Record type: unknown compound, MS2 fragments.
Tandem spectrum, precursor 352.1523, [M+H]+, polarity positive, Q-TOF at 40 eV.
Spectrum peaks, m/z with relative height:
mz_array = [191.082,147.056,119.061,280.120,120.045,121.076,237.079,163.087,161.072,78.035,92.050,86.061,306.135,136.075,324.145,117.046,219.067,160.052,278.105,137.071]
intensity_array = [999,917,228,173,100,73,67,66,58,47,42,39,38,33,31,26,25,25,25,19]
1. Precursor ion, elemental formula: C17H18N7O2+
2. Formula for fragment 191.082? C10H11N2O2+
3. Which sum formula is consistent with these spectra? C17H17N7O2
4. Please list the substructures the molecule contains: amide; aniline nitrogen; benzene ring; pyridine; morpholine
5. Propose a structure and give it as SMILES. O=C(Nc1cccc(-n2cnnn2)c1)c1ccc(N2CCOCC2)nc1
